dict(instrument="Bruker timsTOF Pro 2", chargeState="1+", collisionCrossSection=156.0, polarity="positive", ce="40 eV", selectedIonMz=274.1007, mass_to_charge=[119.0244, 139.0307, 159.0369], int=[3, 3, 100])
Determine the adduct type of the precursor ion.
[M+H]+
Molecular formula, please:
C11H13F2N3O3
Which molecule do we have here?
1-({[5-(difluoromethyl)-1-methyl-1H-pyrazol-4-yl]formamido}methyl)cyclopropane-1-carboxylic acid
Give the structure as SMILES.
Cn1ncc(C(=O)NCC2(C(=O)O)CC2)c1C(F)F
